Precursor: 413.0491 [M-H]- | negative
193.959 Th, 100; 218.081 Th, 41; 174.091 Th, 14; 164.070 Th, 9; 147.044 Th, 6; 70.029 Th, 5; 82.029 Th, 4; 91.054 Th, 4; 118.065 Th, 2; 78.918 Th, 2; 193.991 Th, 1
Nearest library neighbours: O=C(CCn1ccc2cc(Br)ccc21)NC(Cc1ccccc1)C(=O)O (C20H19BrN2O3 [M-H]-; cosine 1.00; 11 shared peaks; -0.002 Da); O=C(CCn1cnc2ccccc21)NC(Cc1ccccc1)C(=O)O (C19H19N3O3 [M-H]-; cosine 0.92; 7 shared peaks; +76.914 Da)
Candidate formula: C20H19BrN2O3
Chemical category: Organic acids and derivatives > Carboxylic acids and derivatives > Amino acids, peptides, and analogues
What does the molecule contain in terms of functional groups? carboxylic acid, amide, benzene ring, indole, aryl bromide
Canonical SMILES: O=C(CCn1ccc2ccc(Br)cc21)NC(Cc1ccccc1)C(=O)O
MS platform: Orbitrap ID-X
Energy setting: NCE 30%
